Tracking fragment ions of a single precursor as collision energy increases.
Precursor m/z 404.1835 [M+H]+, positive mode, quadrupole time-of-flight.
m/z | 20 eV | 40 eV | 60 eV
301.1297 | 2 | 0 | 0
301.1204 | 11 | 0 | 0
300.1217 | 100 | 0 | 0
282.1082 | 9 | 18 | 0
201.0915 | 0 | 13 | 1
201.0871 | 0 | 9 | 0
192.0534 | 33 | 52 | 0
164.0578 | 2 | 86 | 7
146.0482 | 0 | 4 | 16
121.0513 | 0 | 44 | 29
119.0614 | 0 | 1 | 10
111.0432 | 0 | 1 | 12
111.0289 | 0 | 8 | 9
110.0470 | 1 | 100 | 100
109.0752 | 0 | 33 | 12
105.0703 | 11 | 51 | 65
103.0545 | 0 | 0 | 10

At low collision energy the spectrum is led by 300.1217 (C13H14N7O2+); at high energy, 110.0470 (C3H4N5+) takes over.
formula: C21H21N7O2
name: N-{4-[(1-phenylethyl)amino]phenyl}-3-[3-(4H-1,2,4-triazol-3-yl)-1,2,4-oxadiazol-5-yl]propanamide
smiles: CC(Nc1ccc(NC(=O)CCc2nc(-c3nnc[nH]3)no2)cc1)c1ccccc1
